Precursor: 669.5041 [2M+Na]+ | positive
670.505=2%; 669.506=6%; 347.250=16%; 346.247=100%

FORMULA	C18H33N3O2
PRECURSOR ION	C36H66N6NaO4+
INSTRUMENT	Bruker timsTOF Pro 2
COLLISION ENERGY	20 eV
CCS	264.5
